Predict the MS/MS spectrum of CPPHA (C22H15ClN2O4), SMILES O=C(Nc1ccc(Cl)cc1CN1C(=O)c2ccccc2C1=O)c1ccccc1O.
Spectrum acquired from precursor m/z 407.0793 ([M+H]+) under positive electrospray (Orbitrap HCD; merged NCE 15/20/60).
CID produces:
# large (above 30% of base peak)
121.0281
# medium (5-30%)
65.0384 140.0260 160.0394 287.0587
# small (below 5%)
91.0540 93.0333 111.0439 407.0802
